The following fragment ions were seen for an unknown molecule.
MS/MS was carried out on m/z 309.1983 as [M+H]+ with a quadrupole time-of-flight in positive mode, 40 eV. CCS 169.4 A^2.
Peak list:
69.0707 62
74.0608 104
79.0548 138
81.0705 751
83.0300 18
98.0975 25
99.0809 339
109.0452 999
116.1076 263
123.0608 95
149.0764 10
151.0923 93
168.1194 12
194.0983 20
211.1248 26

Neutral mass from [M+H]+: 309.1983 - 1.0073 = 308.1910 Da.
Accurate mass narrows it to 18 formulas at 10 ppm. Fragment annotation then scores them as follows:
C17H25FN2O2 +3.3 ppm, 99%
C10H22F2N8O +8.3 ppm, 59%
C22H25F -9.8 ppm, 73%
C17H25FN2O2 explains m/z 99.0809 as C6H11O+, a fragment for which C22H25F has no subformula.
Scoring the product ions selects C17H25FN2O2 (mass error +3.3 ppm, RDBE 6).
The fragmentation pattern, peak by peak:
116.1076 C6H14NO+, loss of C11H12FNO
109.0452 C7H6F+, loss of C10H20N2O2; fluorobenzyl
99.0809 C6H11O+, loss of C11H15FN2O
81.0705 C6H9+, loss of C11H17FN2O2
74.0608 C3H8NO+, loss of C14H18FNO
Pieces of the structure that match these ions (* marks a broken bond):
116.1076 *NC1CCOC(C)C1
99.0809 *C1CCOC(C)C1
Final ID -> CC1CC(NC(=O)NCC(C)(C)c2cccc(F)c2)CCO1 | C17H25FN2O2
Alternative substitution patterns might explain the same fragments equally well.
